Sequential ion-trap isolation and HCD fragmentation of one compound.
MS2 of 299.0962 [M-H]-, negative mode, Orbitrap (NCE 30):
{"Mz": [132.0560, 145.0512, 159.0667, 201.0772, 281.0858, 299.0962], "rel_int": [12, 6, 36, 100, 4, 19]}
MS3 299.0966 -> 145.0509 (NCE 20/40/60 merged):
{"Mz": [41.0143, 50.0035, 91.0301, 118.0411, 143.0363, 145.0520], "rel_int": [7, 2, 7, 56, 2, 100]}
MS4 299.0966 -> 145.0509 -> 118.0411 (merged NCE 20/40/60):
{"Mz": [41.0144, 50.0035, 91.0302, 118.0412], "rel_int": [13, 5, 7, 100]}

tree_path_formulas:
C15H15N4OS- -(C8H10OS)-> C7H5N4- -(CHN)-> C6H4N3-
formula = C15H16N4OS
smiles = CC(O)(CNc1ncnc2cnccc12)Cc1ccsc1
